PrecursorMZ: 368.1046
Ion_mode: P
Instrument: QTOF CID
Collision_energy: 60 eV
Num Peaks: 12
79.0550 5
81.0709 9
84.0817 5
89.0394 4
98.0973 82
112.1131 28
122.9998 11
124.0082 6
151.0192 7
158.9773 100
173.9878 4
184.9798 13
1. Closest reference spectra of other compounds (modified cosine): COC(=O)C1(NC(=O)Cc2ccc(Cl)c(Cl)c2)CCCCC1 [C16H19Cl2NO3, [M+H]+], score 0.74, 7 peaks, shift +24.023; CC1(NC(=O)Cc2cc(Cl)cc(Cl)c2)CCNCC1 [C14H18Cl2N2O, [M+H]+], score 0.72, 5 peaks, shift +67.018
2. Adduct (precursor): [M+H]+
3. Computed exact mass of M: 367.0967
4. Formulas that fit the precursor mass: C16H19Cl2N5O (+1.8 ppm), C11H19ClFN7O2S (-5.5 ppm), C12H19F2N5O2S2 (+6.8 ppm), C11H16ClF6N5 (-6.9 ppm), C10H21F3N3O4PS (+8.4 ppm); 122 CHNOPSFCl formulas within 10 ppm
5. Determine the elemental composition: C16H19Cl2N5O
6. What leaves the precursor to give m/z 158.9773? C9H15N5O
7. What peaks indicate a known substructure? 84.0817 = tetrahydropyridinium (piperidine type)
8. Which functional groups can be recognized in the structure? amide; benzene ring; piperidine; aryl chloride
9. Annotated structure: CC1CCCCN1C(=O)Cn1nnc(Cc2ccc(Cl)c(Cl)c2)n1
10. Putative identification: 2-{5-[(3,4-dichlorophenyl)methyl]-2H-1,2,3,4-tetrazol-2-yl}-1-(2-methylpiperidin-1-yl)ethan-1-one
